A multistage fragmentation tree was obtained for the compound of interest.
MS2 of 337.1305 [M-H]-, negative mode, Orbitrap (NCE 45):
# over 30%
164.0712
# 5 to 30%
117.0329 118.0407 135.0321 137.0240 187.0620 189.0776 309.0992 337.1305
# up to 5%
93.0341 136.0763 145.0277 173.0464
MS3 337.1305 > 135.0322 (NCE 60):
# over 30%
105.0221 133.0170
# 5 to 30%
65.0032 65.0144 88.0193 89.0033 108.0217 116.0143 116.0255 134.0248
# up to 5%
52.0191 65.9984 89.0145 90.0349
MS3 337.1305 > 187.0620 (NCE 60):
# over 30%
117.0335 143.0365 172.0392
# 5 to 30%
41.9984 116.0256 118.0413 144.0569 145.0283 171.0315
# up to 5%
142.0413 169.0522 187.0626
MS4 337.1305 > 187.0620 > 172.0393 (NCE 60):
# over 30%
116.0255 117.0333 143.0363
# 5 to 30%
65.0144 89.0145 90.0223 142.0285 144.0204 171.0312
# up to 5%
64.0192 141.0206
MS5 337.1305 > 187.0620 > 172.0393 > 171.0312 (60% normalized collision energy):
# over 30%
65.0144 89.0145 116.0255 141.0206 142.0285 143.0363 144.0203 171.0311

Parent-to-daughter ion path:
C18H17N4O3- -(C9H10O2)-> C9H7N4O- -(CH3)-> C8H4N4O- -(H)-> C8H3N4O-
Formula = C18H18N4O3
Smiles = CCN(Cc1ccc2c(c1)OCCO2)C(=O)c1cnc2nc[nH]c2c1
